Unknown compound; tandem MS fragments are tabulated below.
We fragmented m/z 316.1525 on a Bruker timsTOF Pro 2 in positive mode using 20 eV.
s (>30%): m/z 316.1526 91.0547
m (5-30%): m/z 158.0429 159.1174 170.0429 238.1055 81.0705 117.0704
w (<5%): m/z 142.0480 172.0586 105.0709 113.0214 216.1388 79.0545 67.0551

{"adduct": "[M+H]+", "neutral_losses": "C6H6 (benzene) to 238.1055", "formula": "C16H20F3NO2", "rdbe": "6", "groups": "amide, benzene ring, trifluoromethyl", "smiles": "O=C(COCC(F)(F)F)NCC1CCCC1c1ccccc1"}
